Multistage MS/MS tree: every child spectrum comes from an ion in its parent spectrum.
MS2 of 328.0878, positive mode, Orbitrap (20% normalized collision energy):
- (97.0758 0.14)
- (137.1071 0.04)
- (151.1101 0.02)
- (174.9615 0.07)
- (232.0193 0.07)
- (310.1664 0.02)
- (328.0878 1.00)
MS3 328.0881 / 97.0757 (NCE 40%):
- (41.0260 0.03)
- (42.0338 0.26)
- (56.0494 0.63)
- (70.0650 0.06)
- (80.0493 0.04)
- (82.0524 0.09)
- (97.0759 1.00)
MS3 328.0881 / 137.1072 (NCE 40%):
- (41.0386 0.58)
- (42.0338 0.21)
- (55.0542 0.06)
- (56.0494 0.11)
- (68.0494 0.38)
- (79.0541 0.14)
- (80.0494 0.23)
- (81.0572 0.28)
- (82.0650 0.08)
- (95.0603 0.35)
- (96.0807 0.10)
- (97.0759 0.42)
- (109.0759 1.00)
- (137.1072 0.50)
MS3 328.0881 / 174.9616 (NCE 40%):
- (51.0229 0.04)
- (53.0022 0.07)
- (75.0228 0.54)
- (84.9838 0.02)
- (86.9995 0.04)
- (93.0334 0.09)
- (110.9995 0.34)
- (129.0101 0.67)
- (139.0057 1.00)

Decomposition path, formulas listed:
C14H19ClN3O2S+, minus C9H10ClNO2S gives C5H9N2+
C14H19ClN3O2S+, minus C6H6ClNO2S gives C8H13N2+
C14H19ClN3O2S+, minus C8H15N3 gives C6H4ClO2S+
1. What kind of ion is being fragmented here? [M+H]+
2. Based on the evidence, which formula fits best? C14H18ClN3O2S
3. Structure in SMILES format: Cc1cc(C)n(CC(C)NS(=O)(=O)c2ccc(Cl)cc2)n1
